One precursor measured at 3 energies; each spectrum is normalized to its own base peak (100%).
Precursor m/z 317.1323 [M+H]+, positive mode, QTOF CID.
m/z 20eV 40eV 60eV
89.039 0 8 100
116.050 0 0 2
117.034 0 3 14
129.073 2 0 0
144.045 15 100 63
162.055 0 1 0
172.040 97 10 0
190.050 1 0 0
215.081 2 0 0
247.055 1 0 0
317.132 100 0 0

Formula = C17H20N2O2S
Smiles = CC(C)C1CN(C(=O)c2cc3ccccc3c(=O)[nH]2)CCS1
